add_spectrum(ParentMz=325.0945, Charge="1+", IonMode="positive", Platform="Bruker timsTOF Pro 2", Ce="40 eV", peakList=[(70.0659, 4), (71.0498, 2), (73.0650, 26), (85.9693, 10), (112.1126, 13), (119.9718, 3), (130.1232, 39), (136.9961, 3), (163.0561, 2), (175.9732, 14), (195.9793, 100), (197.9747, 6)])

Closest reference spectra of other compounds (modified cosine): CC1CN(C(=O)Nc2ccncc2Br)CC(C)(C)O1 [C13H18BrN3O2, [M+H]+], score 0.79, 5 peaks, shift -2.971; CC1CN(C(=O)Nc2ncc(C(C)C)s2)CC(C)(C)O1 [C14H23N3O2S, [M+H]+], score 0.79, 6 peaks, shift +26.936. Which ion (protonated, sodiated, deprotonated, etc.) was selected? [M+H]+. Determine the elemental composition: C11H15F3N4O2S. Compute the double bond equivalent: 5. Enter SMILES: O=C(Nc1nnc(C(F)(F)F)s1)N(CCCCO)C1CC1. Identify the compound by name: 3-cyclopropyl-3-(4-hydroxybutyl)-1-[5-(trifluoromethyl)-1,3,4-thiadiazol-2-yl]urea.
